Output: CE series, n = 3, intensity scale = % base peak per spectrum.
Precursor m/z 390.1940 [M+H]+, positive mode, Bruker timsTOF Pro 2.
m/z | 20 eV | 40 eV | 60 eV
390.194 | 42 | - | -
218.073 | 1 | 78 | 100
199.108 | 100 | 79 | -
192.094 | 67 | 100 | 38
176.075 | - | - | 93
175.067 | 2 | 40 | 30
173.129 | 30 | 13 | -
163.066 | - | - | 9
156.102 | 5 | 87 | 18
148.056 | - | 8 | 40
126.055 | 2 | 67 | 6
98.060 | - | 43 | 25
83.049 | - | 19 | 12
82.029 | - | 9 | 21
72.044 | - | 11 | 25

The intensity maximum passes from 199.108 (C9H15N2O3+) at low energy to 218.073 (C11H9FN3O+) at high energy.
1. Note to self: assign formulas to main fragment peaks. 218.073 C11H9FN3O+; 199.108 C9H15N2O3+; 192.094 C10H11FN3+; 176.075 C10H9FN2+; 175.067 C10H8FN2+; 173.129 C8H17N2O2+; 156.102 C8H14NO2+; 126.055 C6H8NO2+
2. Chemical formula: C19H24FN5O3
3. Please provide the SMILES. CN(C)C(=O)C1CCC(CNC(=O)NCc2ccc(-n3ccnc3)c(F)c2)O1
